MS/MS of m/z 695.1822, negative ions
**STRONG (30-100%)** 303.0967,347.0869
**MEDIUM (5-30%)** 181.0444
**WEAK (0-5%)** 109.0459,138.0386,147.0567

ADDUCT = [2M-H]-
FORMULA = C17H17FN2O3S
FRAGMENTS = 347.0869 C17H16FN2O3S-, 181.0444 C8H9N2OS-, 138.0386 C7H8NS-
GROUPS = carboxylic acid, lactam, benzene ring, thiazole, aryl fluoride
NAME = 1-[2-(3-fluorophenyl)ethyl]-6-oxo-2-(1,3-thiazol-4-yl)piperidine-3-carboxylic acid
SMILES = O=C(O)C1CCC(=O)N(CCc2cccc(F)c2)C1c1cscn1
INSTRUMENT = Bruker timsTOF Pro 2
COLLISION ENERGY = stepped 20/40/60 eV
CCS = 254.5
